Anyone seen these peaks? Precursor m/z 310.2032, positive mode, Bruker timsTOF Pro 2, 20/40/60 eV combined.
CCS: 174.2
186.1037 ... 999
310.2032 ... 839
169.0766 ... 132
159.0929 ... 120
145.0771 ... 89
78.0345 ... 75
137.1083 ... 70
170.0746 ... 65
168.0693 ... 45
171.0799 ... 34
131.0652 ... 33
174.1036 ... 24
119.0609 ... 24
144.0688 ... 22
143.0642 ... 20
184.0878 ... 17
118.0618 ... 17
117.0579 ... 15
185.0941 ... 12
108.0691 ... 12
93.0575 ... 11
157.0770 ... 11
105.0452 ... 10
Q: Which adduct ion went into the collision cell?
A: [M+H]+
Q: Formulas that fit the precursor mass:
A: C18H23N5 (+1.9 ppm), C10H27N7O2S (+4.0 ppm), C17H28ClN3 (-4.0 ppm), C17H27NO4 (+6.2 ppm), C16H33Cl2N (-10.0 ppm); 16 CHNOPSFCl formulas within 10 ppm
Q: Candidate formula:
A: C18H23N5
Q: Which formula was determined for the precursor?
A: C18H24N5+
Q: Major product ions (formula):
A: 186.1037 C11H12N3+; 169.0766 C11H9N2+; 159.0929 C10H11N2+
Q: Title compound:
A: 1-{[3,5-dimethyl-1-(pyridin-2-yl)-1H-pyrazol-4-yl]methyl}-3-methylpiperidine-3-carbonitrile
Q: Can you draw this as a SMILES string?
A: Cc1nn(-c2ccccn2)c(C)c1CN1CCCC(C)(C#N)C1
